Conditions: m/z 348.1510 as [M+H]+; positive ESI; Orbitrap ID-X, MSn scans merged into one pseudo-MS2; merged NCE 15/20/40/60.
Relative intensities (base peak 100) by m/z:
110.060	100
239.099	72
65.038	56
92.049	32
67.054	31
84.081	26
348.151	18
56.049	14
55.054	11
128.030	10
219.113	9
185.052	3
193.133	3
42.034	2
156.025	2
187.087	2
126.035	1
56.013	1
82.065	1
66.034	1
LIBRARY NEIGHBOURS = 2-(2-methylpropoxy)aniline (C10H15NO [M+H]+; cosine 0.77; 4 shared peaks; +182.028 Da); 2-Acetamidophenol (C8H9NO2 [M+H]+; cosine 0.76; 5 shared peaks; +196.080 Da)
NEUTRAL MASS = 347.1445
CANDIDATE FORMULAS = C15H23ClF5N (-0.6 ppm), C21H18FN3O (+1.0 ppm), C13H19F6N3O (+1.4 ppm), C18H19F2N3O2 (-2.3 ppm); 32 CHNOPSFCl formulas within 5 ppm
FORMULA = C18H19F2N3O2
FRAGMENTS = 239.099 C12H13F2N2O+; 110.060 C6H8NO+; 65.038 C5H5+
SMILES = Cc1cccc(OC2CCN(C(=O)Nc3c(F)cccc3F)CC2)n1
